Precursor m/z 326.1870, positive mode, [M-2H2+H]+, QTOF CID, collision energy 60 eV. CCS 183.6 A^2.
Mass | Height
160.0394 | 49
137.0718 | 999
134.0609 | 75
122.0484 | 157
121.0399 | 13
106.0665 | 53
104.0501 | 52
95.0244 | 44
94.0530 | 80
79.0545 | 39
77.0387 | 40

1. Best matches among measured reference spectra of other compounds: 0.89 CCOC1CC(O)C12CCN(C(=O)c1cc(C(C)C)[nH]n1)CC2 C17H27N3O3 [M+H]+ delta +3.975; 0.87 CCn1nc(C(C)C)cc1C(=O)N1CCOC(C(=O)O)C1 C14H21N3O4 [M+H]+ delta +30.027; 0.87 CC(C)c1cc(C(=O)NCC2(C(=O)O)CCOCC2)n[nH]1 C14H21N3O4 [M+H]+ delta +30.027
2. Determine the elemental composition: C19H27N3O2
3. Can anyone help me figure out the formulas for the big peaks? 137.0718 C7H9N2O+, 122.0484 C6H6N2O+, 94.0530 C5H6N2+, 79.0545 C6H7+, 77.0387 C6H5+
4. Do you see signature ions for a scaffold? 77.0387 = phenyl
5. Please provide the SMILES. c1(C)onc(C)c1CN(C)C(=O)NCC(C)(C)c1ccccc1C
6. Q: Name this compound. 3-[(3,5-dimethyl-1,2-oxazol-4-yl)methyl]-3-methyl-1-[2-methyl-2-(2-methylphenyl)propyl]urea
